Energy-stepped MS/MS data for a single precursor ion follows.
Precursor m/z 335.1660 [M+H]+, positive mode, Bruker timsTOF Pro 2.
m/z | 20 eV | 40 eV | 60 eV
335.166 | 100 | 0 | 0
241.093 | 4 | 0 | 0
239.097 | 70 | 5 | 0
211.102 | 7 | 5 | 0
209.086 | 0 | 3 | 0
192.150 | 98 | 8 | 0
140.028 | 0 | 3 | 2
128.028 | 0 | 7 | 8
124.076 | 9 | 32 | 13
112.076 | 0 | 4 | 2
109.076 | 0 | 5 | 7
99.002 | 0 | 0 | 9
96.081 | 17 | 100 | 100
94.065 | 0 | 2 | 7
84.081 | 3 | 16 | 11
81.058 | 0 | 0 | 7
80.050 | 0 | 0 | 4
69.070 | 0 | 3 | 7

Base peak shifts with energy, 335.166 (C15H23N6OS+) first, then 96.081 (C6H10N+) at the top of the ramp.
fragments	239.097 C10H15N4OS+; 192.150 C11H18N3+; 124.076 C7H10NO+; 96.081 C6H10N+; 84.081 C5H10N+
formula	C15H22N6OS
smiles	Cc1cc(C)n(CC2CCCN2CC(=O)Nc2nnc(C)s2)n1
name	2-{2-[(3,5-dimethyl-1H-pyrazol-1-yl)methyl]pyrrolidin-1-yl}-N-(5-methyl-1,3,4-thiadiazol-2-yl)acetamide
